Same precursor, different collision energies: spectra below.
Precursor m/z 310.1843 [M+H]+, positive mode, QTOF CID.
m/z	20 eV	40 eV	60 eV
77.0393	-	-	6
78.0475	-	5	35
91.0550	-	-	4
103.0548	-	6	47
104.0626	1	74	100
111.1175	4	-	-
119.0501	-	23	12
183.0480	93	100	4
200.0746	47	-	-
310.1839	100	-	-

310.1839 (C17H28NO2S+) is most intense at low collision energy but is overtaken by 104.0626 (C8H8+) at high collision energy.
{"formula": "C17H27NO2S", "smiles": "CC1CC(C)(C)CC1NCc1cccc(CS(C)(=O)=O)c1", "name": "N-{[3-(methanesulfonylmethyl)phenyl]methyl}-2,4,4-trimethylcyclopentan-1-amine"}
